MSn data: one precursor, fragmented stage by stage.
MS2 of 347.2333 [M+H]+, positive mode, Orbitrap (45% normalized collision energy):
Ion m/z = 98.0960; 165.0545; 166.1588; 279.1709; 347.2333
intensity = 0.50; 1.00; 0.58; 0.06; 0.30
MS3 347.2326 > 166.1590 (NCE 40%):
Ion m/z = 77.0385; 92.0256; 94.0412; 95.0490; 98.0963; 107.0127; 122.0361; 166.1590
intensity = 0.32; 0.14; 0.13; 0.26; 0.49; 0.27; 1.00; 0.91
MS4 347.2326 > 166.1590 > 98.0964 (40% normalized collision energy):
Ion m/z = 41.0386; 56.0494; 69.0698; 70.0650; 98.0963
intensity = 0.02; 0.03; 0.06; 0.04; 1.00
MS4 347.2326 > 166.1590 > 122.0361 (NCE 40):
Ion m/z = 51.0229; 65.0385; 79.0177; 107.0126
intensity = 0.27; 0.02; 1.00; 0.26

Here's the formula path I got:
C20H31N2O3+ -(C9H11NO3)-> C11H20N+ -(C5H8)-> C6H12N+
formula	C20H30N2O3
smiles	COc1cc(OC)cc(C(=O)NCC2CCN(C3CCCC3)CC2)c1
